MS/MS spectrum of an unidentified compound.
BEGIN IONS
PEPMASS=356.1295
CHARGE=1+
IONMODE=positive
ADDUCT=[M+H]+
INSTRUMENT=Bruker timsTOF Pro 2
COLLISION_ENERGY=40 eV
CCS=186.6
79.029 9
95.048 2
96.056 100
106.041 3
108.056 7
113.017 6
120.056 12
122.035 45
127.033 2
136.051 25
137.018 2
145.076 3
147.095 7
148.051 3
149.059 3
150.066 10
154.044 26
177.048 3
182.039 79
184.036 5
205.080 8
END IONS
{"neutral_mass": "355.1215", "precursor_ion": "C16H18N7OS+", "fragments": "182.039 C7H8N3OS+, 154.044 C6H8N3S+, 136.051 C6H6N3O+, 122.035 C5H4N3O+, 96.056 C4H6N3+", "formula": "C16H17N7OS", "rdbe": "12", "groups": "amide; thioether; benzene ring; pyrimidine", "smiles": "Cc1ccc(-n2nnnc2SC(C)C(=O)Nc2ncccn2)c(C)c1", "name": "2-{[1-(2,4-dimethylphenyl)-1H-1,2,3,4-tetrazol-5-yl]sulfanyl}-N-(pyrimidin-2-yl)propanamide"}
